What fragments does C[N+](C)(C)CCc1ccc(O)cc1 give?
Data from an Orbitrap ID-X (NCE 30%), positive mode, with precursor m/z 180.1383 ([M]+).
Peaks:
       M/Z     Height      label
--------------------------------
  180.1383          7  C11H18NO+
  121.0645        100     C8H9O+
   93.0695          5      C7H9+
   60.0805         14    C3H10N+
